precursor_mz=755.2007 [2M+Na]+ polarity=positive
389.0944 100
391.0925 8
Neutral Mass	366.1050
Formula	C17H19FN2O4S
Instrument	Bruker timsTOF Pro 2
Collision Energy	20/40/60 eV combined
Ccs	256.8
